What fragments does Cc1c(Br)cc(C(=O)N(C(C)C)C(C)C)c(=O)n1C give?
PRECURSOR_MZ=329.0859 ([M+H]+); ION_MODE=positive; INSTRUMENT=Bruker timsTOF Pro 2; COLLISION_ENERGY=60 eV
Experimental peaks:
moderate (5-30%): m/z 78.0346,90.0345,91.0419,92.0498,119.0613,120.0685,144.9651,156.9526,197.9549,199.9708,202.9581,226.9817
intense (30-100%): m/z 93.0579,130.9494,142.9494,169.9603,171.9759,184.9474,227.9657
Ion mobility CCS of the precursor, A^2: 166.4
